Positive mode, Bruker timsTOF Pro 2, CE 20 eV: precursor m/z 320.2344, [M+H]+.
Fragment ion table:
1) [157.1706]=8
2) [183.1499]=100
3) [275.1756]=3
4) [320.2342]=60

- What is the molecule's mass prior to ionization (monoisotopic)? 319.2260
- What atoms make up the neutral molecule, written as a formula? C18H29N3O2
- What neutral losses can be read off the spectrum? C2H7N (dimethylamine or ethylamine) to 275.1756
- Resolved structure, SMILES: CN(C)CC1(CNC(=O)NC(CO)c2ccccc2)CCCC1
